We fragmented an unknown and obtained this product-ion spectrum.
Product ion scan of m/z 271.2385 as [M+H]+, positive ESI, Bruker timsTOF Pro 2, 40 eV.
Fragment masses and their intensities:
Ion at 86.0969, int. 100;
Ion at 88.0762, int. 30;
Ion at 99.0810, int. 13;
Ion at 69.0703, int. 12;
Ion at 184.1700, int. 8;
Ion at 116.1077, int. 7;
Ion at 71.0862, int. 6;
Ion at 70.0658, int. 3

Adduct [M+H]+ -> M = 271.2385 - 1.0073 = 270.2312 Da
Searching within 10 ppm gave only C15H30N2O2 (+1.8 ppm, RDBE 2), so the assignment is unambiguous.
Proposed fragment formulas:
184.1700 C11H22NO+, loss of morpholine (C4H9NO)
99.0810 C6H11O+, loss of C9H20N2O
88.0762 C4H10NO+, loss of C11H21NO
86.0969 C5H12N+, loss of C10H19NO2
69.0703 C5H9+, loss of C10H22N2O2
Fragment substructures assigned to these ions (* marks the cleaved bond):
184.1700 *C(C)(CC)CNC(=O)CC(C)(C)C
99.0810 *C(=O)CC(C)(C)C
88.0762 *N1CCOCC1
86.0969 *NCC(*)(C)CC
Answer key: 3,3-dimethyl-N-[2-methyl-2-(morpholin-4-yl)butyl]butanamide (C15H30N2O2); SMILES CCC(C)(CNC(=O)CC(C)(C)C)N1CCOCC1
